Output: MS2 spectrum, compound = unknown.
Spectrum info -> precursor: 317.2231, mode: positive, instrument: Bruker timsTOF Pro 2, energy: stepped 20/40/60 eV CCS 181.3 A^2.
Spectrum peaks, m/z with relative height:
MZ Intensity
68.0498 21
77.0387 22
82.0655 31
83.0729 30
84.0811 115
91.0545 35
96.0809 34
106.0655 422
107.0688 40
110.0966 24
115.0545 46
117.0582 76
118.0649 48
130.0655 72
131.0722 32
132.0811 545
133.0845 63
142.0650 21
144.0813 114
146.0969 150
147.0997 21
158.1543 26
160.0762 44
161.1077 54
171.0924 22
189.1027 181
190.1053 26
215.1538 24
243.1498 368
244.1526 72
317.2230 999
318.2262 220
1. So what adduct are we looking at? [M+H]+
2. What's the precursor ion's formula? C19H29N2O2+
3. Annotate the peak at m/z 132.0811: C9H10N+
4. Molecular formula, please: C19H28N2O2
5. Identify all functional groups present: lactam; tertiary amine; benzene ring; piperidine
6. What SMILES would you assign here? CC(C)COC1CCN(C2CCc3ccccc3NC2=O)CC1
